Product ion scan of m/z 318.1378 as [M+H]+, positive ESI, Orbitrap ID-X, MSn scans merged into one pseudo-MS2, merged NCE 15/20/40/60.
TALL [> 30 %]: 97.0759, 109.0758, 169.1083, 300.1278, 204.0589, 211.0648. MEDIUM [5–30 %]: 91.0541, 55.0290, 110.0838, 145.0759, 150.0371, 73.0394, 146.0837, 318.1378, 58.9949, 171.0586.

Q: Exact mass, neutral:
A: 317.1310
Q: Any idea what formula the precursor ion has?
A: C15H20N5OS+
Q: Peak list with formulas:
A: 169.1083 C7H13N4O+, 109.0758 C6H9N2+, 97.0759 C5H9N2+
Q: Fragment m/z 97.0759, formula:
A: C5H9N2+
Q: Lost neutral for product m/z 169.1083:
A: C8H7NS
Q: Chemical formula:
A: C15H19N5OS
Q: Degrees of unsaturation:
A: 9
Q: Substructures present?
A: amide, aniline nitrogen, benzene ring, pyrazole
Q: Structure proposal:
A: Cc1cccc(NC(=S)NNC(=O)Cn2nc(C)cc2C)c1
